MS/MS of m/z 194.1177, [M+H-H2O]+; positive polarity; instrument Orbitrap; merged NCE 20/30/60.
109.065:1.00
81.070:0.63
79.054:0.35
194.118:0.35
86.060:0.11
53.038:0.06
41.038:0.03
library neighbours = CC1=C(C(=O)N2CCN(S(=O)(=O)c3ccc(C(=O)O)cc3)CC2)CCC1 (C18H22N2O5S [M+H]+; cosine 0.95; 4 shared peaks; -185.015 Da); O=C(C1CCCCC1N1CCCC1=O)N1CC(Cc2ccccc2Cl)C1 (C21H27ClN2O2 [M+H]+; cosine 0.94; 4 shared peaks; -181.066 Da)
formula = C11H17NO3
smiles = O=C(O)C1CCCCC1N1CCCC1=O
